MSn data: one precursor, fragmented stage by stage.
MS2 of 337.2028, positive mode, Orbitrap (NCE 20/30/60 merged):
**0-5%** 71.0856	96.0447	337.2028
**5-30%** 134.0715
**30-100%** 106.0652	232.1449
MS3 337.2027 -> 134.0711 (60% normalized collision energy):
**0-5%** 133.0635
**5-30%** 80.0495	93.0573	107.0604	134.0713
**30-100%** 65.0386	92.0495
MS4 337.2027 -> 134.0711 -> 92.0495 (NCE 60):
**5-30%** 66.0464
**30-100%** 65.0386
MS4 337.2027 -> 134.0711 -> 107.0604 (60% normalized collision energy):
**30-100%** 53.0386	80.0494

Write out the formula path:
C20H25N4O+ -(C13H17NO)-> C7H8N3+ -(CH2N2)-> C6H6N+
C20H25N4O+ -(C13H17NO)-> C7H8N3+ -(CHN)-> C6H7N2+
Adduct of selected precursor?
[M+H]+
Which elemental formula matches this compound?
C20H24N4O
Report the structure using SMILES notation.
CCC(CC)C(=O)Nc1nc2ccccc2n1CCc1ccccn1
